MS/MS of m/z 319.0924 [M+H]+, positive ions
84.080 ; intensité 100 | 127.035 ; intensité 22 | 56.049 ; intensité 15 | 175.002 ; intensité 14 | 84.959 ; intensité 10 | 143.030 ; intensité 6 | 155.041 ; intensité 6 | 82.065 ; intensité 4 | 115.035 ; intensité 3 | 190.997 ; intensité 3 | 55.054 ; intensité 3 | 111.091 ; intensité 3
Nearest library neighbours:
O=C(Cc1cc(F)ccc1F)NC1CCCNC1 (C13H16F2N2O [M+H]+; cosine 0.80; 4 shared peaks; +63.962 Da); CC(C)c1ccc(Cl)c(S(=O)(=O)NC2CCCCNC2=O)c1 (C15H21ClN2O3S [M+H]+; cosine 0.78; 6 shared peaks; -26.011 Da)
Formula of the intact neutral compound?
C13H16F2N2O3S
Q: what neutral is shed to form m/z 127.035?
C6H12N2O3S
How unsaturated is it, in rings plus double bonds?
6
Structure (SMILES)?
Cc1cc(F)c(S(=O)(=O)NC2CCCCNC2=O)cc1F
Which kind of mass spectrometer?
Orbitrap ID-X
Energy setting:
60% (normalized)
